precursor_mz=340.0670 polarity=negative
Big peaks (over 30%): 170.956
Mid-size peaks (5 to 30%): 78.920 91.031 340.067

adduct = [M-H]-
formula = C14H20BrN3O2
fragments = 170.956 C5H4BrN2-, 91.031 C5H3N2-, 78.920 Br-
smiles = CC1(C)OC(C)(C)CC1NC(=O)Nc1ccncc1Br
instrument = Bruker timsTOF Pro 2
collision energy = stepped 20/40/60 eV
ccs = 175.3
